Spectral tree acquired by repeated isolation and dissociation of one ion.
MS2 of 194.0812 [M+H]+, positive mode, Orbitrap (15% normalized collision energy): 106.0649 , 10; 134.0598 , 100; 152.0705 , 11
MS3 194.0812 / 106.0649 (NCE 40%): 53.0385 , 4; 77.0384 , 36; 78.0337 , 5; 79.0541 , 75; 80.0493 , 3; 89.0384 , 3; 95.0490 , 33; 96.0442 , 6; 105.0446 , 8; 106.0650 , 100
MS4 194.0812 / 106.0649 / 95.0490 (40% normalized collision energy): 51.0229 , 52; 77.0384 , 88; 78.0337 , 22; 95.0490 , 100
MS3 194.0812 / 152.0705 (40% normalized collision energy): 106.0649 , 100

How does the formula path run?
C10H12NO3+, minus C3H4O3 gives C7H8N+
C10H12NO3+, minus C2H2O gives C8H10NO2+
Formula	C10H11NO3
Smiles	CC(=O)Nc1ccccc1CC(=O)O
Name	2-(2-acetamidophenyl)acetic acid
